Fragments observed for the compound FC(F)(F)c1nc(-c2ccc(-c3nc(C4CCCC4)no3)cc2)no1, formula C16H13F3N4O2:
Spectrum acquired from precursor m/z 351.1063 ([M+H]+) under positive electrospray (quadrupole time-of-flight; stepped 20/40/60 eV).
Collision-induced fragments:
tall (30-100%)	241.022
medium (5-30%)	90.035, 112.076, 116.038, 144.033, 351.106 [C16H14F3N4O2+]
short (0-5%)	68.995 [CF3+], 69.070 [C5H9+], 75.023 [C6H3+], 135.036, 163.030, 213.030
